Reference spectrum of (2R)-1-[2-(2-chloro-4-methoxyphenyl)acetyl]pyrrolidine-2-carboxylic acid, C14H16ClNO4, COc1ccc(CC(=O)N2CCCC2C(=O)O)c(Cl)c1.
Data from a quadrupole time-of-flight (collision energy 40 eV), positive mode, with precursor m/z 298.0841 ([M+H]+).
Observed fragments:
70.0663 | 61 / 91.0556 | 48 / 116.0714 | 72 / 155.0268 | 1000
